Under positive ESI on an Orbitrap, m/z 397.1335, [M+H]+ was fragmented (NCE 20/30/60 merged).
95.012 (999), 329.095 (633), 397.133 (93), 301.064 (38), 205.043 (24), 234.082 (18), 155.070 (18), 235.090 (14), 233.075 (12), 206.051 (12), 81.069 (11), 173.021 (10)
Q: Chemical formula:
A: C20H20N4O3S
Q: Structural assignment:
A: CCOc1ccc2nc(N(CCCn3ccnc3)C(=O)c3ccco3)sc2c1
